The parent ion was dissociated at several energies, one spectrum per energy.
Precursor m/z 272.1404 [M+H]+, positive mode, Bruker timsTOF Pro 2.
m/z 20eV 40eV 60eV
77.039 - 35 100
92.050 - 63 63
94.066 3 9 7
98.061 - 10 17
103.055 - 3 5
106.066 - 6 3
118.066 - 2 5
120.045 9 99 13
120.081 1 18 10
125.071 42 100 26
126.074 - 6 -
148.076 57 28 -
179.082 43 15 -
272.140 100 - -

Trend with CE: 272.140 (C15H18N3O2+) dominant early, 77.039 (C6H5+) dominant late.
Q: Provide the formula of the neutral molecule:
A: C15H17N3O2
Q: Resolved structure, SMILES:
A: N(C(=O)CCn1cnc(C)c(C)c1=O)c1ccccc1
Q: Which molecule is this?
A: 3-(4,5-dimethyl-6-oxo-1,6-dihydropyrimidin-1-yl)-N-phenylpropanamide
